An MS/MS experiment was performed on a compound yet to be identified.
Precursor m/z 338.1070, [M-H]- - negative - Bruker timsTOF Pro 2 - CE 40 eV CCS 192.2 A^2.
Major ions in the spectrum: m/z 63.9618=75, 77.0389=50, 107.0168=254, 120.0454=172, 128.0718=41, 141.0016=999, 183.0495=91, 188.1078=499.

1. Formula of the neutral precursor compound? C16H21NO5S
2. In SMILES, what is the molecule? CC(C)S(=O)(=O)c1ccccc1C(=O)N1CCC(C)(C(=O)O)C1
